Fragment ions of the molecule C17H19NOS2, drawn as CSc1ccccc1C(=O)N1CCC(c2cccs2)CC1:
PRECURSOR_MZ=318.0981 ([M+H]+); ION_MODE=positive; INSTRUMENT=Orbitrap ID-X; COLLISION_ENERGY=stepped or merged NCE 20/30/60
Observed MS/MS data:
44.979	25
123.026	10
151.021	100
318.098	14
